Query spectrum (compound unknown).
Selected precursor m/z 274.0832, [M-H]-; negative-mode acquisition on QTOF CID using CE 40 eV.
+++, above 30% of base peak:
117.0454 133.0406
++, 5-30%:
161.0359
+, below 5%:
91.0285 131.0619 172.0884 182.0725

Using [M-H]-, the arithmetic 274.0832 + 1.0073 gives 275.0905 Da for M.
Accurate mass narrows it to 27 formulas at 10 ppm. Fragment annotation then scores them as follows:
C13H13N3O4 -0.5 ppm, 100%
C6H19ClN5O3P -3.4 ppm, 99%
C9H9N9O2 +9.3 ppm, 98%
C11H10FN7O -9.5 ppm, 100%
Fragments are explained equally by C13H13N3O4 and C11H10FN7O; identified formula C13H13N3O4 (-0.5 ppm, RDBE 9).
Diagnostic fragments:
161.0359 C8H5N2O2-, loss of C5H7NO2
133.0406 C7H5N2O-, loss of C6H7NO3
117.0454 C7H5N2-, loss of C6H7NO4
In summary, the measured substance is Cc1nc(C(=O)N2CCOCC2C(=O)O)ccc1C#N, of composition C13H13N3O4.
